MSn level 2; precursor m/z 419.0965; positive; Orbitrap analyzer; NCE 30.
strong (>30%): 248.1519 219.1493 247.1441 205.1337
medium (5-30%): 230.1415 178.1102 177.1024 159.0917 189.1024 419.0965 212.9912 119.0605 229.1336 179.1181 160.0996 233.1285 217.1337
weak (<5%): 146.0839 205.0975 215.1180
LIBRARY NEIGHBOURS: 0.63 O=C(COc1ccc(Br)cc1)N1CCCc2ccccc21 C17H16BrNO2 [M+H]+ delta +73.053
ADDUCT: [M+H]+
NEUTRAL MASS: 418.0892
FORMULA: C20H23BrN2O3
FRAGMENTS: 248.1519 C14H20N2O2+; 247.1441 C14H19N2O2+; 230.1415 C14H18N2O+; 219.1493 C13H19N2O+; 205.1337 C12H17N2O+
SMILES: CC(C)(Oc1ccc(Br)cc1)C(=O)Nc1ccccc1N1CCOCC1
